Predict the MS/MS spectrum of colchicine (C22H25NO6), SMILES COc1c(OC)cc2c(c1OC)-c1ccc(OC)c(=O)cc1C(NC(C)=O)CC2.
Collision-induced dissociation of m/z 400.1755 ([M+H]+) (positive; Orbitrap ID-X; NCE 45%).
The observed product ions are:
- TALL: 181.0871 [C10H13O3+]	267.1032 [C17H15O3+]	278.0943	281.1191 [C18H17O3+]	282.1267	283.0988	285.1140 [C17H17O4+]	295.0982 [C18H15O4+]	310.1210	311.0943
- MEDIUM: 137.0601 [C8H9O2+]	234.1142 [C13H16NO3+]	298.1214	309.1144	328.1203 [C18H18NO5+]	358.1665 [C20H24NO5+]
